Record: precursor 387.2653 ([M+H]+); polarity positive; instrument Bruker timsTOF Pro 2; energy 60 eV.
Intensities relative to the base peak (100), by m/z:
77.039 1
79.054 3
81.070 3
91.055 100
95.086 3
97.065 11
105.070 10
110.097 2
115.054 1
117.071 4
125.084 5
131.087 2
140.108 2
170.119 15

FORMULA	C23H34N2O3
SMILES	O=C(CN1CCOC2(CCOCC2)C1)NC(c1ccccc1)C1CCCCC1
